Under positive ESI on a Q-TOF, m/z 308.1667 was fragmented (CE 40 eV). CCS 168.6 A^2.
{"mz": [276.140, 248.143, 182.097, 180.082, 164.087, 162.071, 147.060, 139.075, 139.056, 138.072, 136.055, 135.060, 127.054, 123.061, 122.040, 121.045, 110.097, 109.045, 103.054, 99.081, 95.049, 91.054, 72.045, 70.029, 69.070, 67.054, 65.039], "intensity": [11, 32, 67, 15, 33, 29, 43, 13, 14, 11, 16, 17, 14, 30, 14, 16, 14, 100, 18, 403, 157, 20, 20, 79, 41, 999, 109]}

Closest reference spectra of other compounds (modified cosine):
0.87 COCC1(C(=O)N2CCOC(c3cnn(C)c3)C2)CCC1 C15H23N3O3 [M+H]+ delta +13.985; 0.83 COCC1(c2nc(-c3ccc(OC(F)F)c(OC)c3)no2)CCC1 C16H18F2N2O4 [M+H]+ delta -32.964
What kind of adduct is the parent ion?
[M+H]+
Possible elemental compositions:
C17H22FNO3 (+3.4 ppm), C14H26FNO3S (-7.6 ppm), C12H22F5NO2 (+7.7 ppm); 21 CHNOPSFCl formulas within 10 ppm
Identify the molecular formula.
C17H22FNO3
Elemental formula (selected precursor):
C17H23FNO3+
Product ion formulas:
109.045 C7H6F+; 99.081 C6H11O+; 95.049 C6H7O+; 67.054 C5H7+; 65.039 C5H5+
Can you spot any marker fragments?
109.045 = fluorobenzyl
Which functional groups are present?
amide; methoxy; benzene ring; morpholine; aryl fluoride
Report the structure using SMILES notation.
COCC1(C(=O)N2CCOC(c3ccccc3F)C2)CCC1
